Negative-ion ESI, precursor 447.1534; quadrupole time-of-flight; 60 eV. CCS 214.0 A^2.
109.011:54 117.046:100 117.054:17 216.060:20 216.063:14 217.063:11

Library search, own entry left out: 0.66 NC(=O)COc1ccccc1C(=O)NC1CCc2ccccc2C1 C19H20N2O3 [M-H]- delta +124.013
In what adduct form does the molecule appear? [M-H]-
What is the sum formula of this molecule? C21H28N4O3S2
Structure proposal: c1cccc(-n2nc(SCC(=O)N(CC(C)C)C3CCS(=O)(=O)C3)nc2C2CC2)c1
